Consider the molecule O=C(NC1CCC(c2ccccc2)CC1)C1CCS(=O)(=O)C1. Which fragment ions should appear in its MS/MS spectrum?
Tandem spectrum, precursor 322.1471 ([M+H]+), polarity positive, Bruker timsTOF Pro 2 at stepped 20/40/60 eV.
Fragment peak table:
m/z (Th)   intensity  annotation
81.0708    11         C6H9+
91.0551    100        C7H7+
117.0708   11         C9H9+
129.0012   13         C5H5O2S+
147.0118   33         C5H7O3S+
159.1174   35         C12H15+
164.0385   48         C5H10NO3S+
322.1477   68         C17H24NO3S+
Ion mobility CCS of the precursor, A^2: 182.9
